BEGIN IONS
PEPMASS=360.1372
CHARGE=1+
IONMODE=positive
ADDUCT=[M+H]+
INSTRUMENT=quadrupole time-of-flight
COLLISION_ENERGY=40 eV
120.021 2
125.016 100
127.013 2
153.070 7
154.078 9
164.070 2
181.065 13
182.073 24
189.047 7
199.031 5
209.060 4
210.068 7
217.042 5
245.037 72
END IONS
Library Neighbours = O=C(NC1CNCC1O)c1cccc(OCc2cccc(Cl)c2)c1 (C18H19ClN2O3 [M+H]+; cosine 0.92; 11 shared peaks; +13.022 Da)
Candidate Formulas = C20H22ClNO3 (+3.1 ppm), C11H21N9OS2 (-3.1 ppm), C10H22FN5O6S (+6.8 ppm), C10H26ClN7OS2 (-8.2 ppm), C20H19F2NO3 (-9.4 ppm); 83 CHNOPSFCl formulas within 10 ppm
Formula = C20H22ClNO3
Groups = amide; benzene ring; aryl chloride
Smiles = CN(CC1CCOC1)C(=O)c1cccc(OCc2ccc(Cl)cc2)c1
